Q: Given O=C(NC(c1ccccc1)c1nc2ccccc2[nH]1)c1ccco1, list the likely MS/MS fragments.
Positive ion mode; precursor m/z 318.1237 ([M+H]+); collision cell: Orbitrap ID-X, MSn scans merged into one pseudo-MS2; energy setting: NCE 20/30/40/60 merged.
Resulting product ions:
mz | norm. int.
:--- | :---
318.1236 | 0.03
216.1245 | 0.03
207.0917 | 1.00
206.0839 | 0.51
205.0761 | 0.06
180.0807 | 0.03
179.0729 | 0.05
151.0541 | 0.03
